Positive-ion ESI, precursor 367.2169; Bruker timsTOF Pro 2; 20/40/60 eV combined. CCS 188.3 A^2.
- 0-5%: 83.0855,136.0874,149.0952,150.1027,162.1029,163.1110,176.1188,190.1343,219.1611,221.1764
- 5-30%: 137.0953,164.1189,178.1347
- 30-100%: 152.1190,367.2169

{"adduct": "[M+H]+", "formula": "C18H30N4O2S", "smiles": "Cc1cc(C(C)C)nc(N2CCN(S(=O)(=O)CC3CCCC3)CC2)n1"}
